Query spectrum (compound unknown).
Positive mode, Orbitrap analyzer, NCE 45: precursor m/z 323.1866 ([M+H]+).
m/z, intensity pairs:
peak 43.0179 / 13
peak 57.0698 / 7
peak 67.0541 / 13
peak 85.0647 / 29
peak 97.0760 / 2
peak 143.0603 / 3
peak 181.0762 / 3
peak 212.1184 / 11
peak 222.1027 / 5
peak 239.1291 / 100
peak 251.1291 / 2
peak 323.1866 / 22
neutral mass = 322.1794
precursor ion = C19H23N4O+
formula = C19H22N4O
rdbe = 11
smiles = Cc1nc2c(-c3ccccc3)cnn2c(NCC2CCCO2)c1C
